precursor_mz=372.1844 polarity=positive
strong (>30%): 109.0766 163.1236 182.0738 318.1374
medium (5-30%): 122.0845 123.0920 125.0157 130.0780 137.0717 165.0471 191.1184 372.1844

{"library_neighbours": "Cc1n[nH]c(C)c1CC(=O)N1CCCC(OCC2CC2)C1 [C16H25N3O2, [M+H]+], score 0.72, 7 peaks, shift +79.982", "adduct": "[M+H]+", "formula": "C21H26ClN3O", "fragments": "318.1374 C17H21ClN3O+; 182.0738 C10H13ClN+; 163.1236 C10H15N2+; 122.0845 C7H10N2+; 109.0766 C6H9N2+", "rdbe": "10", "smiles": "Cc1nn(CC2CC2)c(C)c1CC(=O)NC1(c2ccc(Cl)cc2)CC1C", "name": "N-[1-(4-chlorophenyl)-2-methylcyclopropyl]-2-[1-(cyclopropylmethyl)-3,5-dimethyl-1H-pyrazol-4-yl]acetamide", "instrument": "Bruker timsTOF Pro 2", "collision_energy": "40 eV", "ccs": "194.8"}
